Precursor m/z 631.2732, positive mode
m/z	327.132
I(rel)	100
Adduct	[2M+Na]+
Formula	C16H20N2O4
Fragments	327.132 C16H20N2NaO4+
Instrument	Bruker timsTOF Pro 2
Collision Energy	20 eV
Ccs	236.5
